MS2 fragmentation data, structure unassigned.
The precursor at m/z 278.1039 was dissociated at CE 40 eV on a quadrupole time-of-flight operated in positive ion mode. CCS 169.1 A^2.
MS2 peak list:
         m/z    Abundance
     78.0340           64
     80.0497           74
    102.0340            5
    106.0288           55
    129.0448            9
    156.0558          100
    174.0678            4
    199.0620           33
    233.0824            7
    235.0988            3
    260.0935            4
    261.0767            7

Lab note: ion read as [M+H]+, so M = 278.1039 - 1.0073 = 277.0966 Da.
Mass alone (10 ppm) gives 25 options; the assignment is C15H11N5O, error +1.0 ppm, RDBE 13.
Here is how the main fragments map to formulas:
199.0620 C10H7N4O+, loss of C5H5N
156.0558 C9H6N3+, loss of C6H6N2O
106.0288 C6H4NO+, loss of C9H8N4
80.0497 C5H6N+, loss of C10H6N4O
78.0340 C5H4N+, loss of C10H8N4O
Substructure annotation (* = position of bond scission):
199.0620 *C(=O)Nc1ccc(-c2cncnc2)cn1
156.0558 *c1ccc(-c2cncnc2)cn1
106.0288 *C(=O)c1cccnc1
80.0497 *c1cccnc1
The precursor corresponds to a C15H11N5O species with structure O=C(Nc1ccc(-c2cncnc2)cn1)c1cccnc1.
